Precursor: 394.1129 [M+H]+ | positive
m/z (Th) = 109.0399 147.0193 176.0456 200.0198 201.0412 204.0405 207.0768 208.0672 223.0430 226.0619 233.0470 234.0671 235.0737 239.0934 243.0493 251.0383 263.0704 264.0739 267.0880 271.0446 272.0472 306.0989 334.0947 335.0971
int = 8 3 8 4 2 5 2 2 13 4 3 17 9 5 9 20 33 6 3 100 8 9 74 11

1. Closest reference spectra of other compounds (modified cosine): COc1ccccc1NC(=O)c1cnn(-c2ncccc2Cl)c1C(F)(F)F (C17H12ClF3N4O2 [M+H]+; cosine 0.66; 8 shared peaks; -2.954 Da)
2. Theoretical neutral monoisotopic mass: 393.1049
3. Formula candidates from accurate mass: C17H14F3N5O3 (+1.9 ppm), C11H16FN7O8 (+3.0 ppm), C10H19F4N7OS2 (+7.0 ppm), C15H22ClFN3O4P (+9.1 ppm); 146 CHNOPSFCl formulas within 10 ppm
4. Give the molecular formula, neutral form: C17H14F3N5O3
5. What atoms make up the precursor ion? C17H15F3N5O3+
6. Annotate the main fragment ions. 334.0947 C17H12N5O3+; 271.0446 C10H6F3N4O2+; 223.0430 C9H5F2N4O+
7. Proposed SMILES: COc1ccc(-n2ncc(C(=O)Nc3cc(C)ccc3O)c2C(F)(F)F)nn1
8. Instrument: Bruker timsTOF Pro 2
9. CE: 40 eV
10. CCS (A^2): 187.9
